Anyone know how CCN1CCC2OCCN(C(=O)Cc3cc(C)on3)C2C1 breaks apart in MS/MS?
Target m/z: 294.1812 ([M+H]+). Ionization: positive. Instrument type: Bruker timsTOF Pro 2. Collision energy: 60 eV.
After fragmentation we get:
**S [>30%]** 80.050 82.066 96.045 98.097 110.097 114.092 123.056
**M [5-30%]** 67.042 84.082 94.066 108.081 124.040
